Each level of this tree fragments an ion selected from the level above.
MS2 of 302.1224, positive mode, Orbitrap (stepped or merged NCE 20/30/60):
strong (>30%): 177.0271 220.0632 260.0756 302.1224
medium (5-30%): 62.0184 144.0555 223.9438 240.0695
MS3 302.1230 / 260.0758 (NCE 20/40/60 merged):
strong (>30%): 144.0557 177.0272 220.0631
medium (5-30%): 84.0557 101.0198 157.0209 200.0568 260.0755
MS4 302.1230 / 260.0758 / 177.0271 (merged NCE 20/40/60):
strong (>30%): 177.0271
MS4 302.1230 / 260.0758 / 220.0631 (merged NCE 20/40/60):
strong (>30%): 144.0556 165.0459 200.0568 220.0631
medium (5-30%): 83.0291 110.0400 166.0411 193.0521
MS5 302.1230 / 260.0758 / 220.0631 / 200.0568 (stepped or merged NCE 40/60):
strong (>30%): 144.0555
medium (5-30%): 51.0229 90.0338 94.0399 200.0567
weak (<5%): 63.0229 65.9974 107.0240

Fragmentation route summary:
C12H15F3N5O+, minus C3H6 gives C9H9F3N5O+, minus C3H5N3 gives C6H4F3N2O+
C12H15F3N5O+, minus C3H6 gives C9H9F3N5O+, minus F2H2 gives C9H7FN5O+, minus FH gives C9H6N5O+
- Precursor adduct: [M+H]+
- What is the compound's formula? C12H14F3N5O
- Output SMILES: Cc1[nH]nc(C(F)(F)F)c1C(=O)Nc1cnn(C(C)C)c1
